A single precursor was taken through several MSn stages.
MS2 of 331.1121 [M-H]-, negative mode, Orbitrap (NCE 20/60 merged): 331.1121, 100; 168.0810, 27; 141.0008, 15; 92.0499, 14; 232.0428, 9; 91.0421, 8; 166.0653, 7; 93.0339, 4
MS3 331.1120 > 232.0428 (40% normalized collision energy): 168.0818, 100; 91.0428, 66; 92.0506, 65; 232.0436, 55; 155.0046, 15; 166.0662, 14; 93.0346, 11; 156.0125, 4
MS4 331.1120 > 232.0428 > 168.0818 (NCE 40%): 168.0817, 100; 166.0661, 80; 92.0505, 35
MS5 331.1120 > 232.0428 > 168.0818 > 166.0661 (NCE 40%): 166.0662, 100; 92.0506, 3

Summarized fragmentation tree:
C17H19N2O3S- -(C5H9NO)-> C12H10NO2S-
1. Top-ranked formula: C17H20N2O3S
2. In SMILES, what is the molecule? CCC(C)NC(=O)c1ccccc1NS(=O)(=O)c1ccccc1
